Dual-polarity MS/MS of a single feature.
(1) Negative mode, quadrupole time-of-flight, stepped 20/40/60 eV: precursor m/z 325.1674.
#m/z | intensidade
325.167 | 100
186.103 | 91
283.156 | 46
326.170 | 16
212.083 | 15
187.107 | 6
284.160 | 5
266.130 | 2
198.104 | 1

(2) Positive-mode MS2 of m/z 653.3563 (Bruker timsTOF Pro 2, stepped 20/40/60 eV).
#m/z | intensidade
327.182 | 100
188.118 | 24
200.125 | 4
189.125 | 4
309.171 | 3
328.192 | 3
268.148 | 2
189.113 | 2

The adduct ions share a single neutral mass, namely 326.1747 from 325.1674 as [M-H]-, 326.1745 from 653.3563 as [2M+H]+.
Question: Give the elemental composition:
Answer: C18H22N4O2
Question: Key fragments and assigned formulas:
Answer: from the [M-H]- precursor, 283.156 C16H19N4O-, 212.083 C12H10N3O-, 186.103 C11H12N3-
Question: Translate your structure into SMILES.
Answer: CC(=O)N1CCC(C(=O)Nc2cc(-c3cc(C)cc(C)c3)n[nH]2)C1
Question: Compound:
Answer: 1-acetyl-N-[3-(3,5-dimethylphenyl)-1H-pyrazol-5-yl]pyrrolidine-3-carboxamide
